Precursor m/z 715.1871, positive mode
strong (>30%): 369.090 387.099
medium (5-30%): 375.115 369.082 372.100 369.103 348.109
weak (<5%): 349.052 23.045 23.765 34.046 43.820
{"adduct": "[2M+Na]+", "formula": "C17H18N2O4S", "groups": "methoxy, benzene ring", "smiles": "CCCc1cc(=O)oc2cc(Oc3nc(C(C)OC)ns3)ccc12", "instrument": "Bruker timsTOF Pro 2", "collision_energy": "20 eV", "ccs": "239.7"}
